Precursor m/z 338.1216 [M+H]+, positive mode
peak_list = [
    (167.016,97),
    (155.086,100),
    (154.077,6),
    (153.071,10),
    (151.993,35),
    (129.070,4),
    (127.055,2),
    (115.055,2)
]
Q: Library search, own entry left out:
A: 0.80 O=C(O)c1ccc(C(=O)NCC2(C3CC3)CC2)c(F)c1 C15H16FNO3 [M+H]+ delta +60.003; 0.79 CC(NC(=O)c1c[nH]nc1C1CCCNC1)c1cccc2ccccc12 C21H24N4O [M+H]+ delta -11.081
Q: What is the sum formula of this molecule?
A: C20H19NO2S
Q: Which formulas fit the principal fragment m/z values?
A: 167.016 C8H7O2S+; 155.086 C12H11+; 151.993 C7H4O2S+
Q: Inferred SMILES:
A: CC(NC(=O)c1ccccc1S(C)=O)c1ccc2ccccc2c1
Q: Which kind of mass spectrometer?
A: Bruker timsTOF Pro 2
Q: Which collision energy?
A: 40 eV
Q: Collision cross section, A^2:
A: 182.6
